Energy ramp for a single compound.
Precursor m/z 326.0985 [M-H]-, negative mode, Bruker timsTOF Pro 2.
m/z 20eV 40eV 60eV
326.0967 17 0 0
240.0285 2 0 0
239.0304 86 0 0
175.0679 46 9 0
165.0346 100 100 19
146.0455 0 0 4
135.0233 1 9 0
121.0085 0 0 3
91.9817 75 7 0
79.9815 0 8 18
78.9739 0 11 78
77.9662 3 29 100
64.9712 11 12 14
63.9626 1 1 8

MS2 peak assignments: 239.0304 C10H8FN2O2S-; 175.0679 C10H8FN2-; 91.9817 CH2NO2S-; 79.9815 H2NO2S-; 78.9739 HNO2S-; 77.9662 NO2S-; 64.9712 HO2S-. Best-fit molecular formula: C14H18FN3O3S. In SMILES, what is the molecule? O=S(=O)(NCCc1c[nH]c2cc(F)ccc12)N1CCOCC1.
